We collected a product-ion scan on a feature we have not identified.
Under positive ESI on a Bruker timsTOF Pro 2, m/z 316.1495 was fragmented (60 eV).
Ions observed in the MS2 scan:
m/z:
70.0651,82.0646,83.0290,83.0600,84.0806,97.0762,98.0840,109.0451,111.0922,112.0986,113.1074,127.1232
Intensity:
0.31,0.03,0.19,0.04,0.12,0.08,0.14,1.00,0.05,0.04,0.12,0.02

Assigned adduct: [M+H]+. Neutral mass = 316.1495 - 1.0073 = 315.1422 Da.
Against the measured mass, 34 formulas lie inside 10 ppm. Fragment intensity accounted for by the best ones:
C12H16F3N7 +0.9 ppm, 100%
C14H22FN3O2S +1.7 ppm, 100%
C14H19F2N3O3 +8.8 ppm, 100%
On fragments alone C14H22FN3O2S and C12H16F3N7 are a draw. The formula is C14H22FN3O2S (+1.7 ppm, RDBE 5).
Given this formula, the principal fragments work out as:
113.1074 C6H13N2+, loss of C8H10FNO2S
111.0922 C6H11N2+, loss of C8H12FNO2S
109.0451 C7H6F+, loss of C7H17N3O2S; fluorobenzyl
98.0840 C5H10N2+, loss of C9H13FNO2S
97.0762 C5H9N2+, loss of C9H14FNO2S
84.0806 C5H10N+, loss of C9H13FN2O2S
70.0651 C4H8N+, loss of C10H15FN2O2S
Likely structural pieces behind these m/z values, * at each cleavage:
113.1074 *CN1CCN(C)CC1
111.0922 *CN1CCN(C)CC1
109.0451 *c1ccc(F)cc1C
98.0840 *N1CCN(C)CC1
Our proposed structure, c1c(F)ccc(S(=O)(=O)NCCN2CCN(C)CC2)c1C, matches the formula C14H22FN3O2S.
